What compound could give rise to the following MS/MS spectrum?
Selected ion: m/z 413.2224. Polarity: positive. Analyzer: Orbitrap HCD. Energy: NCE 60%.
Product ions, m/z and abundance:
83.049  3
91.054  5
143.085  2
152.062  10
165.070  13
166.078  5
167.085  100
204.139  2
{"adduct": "[M+H-H2O]+", "neutral_mass": "430.2256", "precursor_ion": "C27H29N2O2+", "fragments": "167.085 C13H11+, 166.078 C13H10+, 165.070 C13H9+, 152.062 C12H8+, 91.054 C7H7+", "diagnostic_ions": "91.054 = benzyl/tropylium", "formula": "C27H30N2O3", "rdbe": "14", "groups": "alcohol; urea; benzene ring", "smiles": "c1cccc(C(O)(CNC(=O)NC(c2ccccc2)c2ccccc2)C2CCOCC2)c1"}
